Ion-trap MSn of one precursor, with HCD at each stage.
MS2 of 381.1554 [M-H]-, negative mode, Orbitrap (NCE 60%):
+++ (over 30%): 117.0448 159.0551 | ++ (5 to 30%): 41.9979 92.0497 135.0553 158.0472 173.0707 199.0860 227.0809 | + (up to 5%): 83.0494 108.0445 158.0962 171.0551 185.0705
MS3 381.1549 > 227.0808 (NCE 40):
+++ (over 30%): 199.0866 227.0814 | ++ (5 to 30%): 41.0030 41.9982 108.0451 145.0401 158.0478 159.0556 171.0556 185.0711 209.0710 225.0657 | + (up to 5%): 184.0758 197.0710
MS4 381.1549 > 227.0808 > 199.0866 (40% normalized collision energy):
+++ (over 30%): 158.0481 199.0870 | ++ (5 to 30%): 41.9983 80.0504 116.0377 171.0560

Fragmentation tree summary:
C20H21N4O4- -(C7H10N2O2)-> C13H11N2O2- -(CO)-> C12H11N2O-
Question: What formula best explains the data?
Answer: C20H22N4O4
Question: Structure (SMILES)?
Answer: NC(=O)c1ccccc1NC(=O)CCCCC(=O)Nc1ccccc1C(N)=O
